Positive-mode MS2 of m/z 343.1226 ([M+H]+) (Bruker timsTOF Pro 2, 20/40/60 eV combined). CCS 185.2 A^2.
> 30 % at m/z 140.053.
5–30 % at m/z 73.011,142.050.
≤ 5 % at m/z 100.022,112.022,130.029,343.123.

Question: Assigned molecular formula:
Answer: C17H18N4O2S
Question: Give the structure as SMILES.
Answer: Cc1cnc(C(C)(C)NC(=O)CNC(=O)c2ccc(C#N)cc2)s1
